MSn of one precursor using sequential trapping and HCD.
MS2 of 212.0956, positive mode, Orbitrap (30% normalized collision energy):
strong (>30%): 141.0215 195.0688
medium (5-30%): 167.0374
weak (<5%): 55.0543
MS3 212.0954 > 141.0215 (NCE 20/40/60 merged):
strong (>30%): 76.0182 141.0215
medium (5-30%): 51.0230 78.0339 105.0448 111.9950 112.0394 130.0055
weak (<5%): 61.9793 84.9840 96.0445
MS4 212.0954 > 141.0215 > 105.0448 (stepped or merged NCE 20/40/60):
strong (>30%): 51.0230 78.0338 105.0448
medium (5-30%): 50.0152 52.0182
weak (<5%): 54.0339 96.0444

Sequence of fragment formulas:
C10H15ClN3+ -(C4H9N)-> C6H6ClN2+ -(ClH)-> C6H5N2+
So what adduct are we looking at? [M+H]+
Molecular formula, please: C10H14ClN3
What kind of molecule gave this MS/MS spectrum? Organonitrogen compounds / Amines
Identify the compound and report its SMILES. c1ccc(Cl)nc1N1CCC(N)CC1
